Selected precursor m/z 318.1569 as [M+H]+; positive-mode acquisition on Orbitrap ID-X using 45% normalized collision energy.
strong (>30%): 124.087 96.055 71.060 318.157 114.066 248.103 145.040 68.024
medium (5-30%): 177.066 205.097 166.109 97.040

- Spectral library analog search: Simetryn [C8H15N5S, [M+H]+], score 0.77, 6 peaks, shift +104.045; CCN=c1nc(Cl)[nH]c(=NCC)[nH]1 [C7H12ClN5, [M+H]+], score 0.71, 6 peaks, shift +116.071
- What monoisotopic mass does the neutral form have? 317.1488
- Possible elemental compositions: C12H20FN5O4 (-1.0 ppm), C12H26ClF2N3S (-2.5 ppm), C13H24N3O4P (-2.6 ppm), C15H19N5O3 (+2.6 ppm), C13H21F2N5S (+3.3 ppm); 14 CHNOPSFCl formulas within 5 ppm
- From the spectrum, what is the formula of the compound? C15H19N5O3
- Tentative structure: CCNc1nc(NCC)nc(Oc2ccc(C(=O)OC)cc2)n1
